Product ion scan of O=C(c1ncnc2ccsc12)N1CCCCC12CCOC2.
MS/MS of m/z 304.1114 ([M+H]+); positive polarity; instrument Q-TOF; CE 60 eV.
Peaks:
strong (>30%): 135.0023
medium (5-30%): 79.0547 91.0550 107.9910 137.0177
weak (<5%): 77.0392 110.0067
